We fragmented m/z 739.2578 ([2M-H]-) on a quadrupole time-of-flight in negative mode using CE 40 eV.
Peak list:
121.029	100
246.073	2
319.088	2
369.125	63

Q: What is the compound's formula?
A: C20H19FN2O4
Q: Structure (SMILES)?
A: O=C(C1CC(=O)N(c2ccc(F)cc2)C1)N1CCOc2cc(O)ccc2C1
